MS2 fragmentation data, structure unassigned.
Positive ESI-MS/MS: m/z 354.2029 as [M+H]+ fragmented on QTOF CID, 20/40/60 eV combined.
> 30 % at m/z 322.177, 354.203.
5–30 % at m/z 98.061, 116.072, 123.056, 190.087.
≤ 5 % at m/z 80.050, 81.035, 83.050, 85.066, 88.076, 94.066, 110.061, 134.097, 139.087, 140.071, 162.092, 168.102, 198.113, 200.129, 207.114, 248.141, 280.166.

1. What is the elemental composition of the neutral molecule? C17H27N3O5
2. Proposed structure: CCOC(=O)CN1CCC(OC)(c2nc(C3CCOCC3)no2)CC1
